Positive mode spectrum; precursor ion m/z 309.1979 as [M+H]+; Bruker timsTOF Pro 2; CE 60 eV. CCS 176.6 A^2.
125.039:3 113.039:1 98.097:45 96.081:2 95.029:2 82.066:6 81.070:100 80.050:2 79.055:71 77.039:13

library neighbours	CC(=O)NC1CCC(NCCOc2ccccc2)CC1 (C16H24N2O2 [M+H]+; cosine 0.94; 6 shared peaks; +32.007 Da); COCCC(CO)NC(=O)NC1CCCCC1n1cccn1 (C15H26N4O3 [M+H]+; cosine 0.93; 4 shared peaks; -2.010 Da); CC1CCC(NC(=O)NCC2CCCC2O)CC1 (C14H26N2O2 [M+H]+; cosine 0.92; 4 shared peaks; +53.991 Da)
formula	C17H25FN2O2
smiles	CC(=O)NC1CCC(NCC(C)Oc2cccc(F)c2)CC1
